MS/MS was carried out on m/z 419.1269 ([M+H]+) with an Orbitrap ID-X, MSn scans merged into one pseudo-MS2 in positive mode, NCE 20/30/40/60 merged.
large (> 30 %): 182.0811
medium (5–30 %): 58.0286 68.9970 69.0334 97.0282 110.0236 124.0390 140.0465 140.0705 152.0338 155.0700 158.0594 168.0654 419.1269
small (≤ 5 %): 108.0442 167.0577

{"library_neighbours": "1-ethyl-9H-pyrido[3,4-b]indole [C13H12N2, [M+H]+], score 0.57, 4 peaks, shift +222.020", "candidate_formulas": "C20H22N2O6S (-0.6 ppm), C16H26F3O5PS (+1.3 ppm), C18H22ClF3N4S (-2.3 ppm), C21H23O7P (+3.5 ppm); 112 CHNOPSFCl formulas within 5 ppm", "formula": "C20H22N2O6S", "name": "4-(3,5-DIMETHYL-1,2-OXAZOL-4-YL)-N-(3,4,5-TRIMETHOXYPHENYL)BENZENE-1-SULFONAMIDE", "smiles": "COc1cc(NS(=O)(=O)c2ccc(-c3c(C)noc3C)cc2)cc(OC)c1OC"}
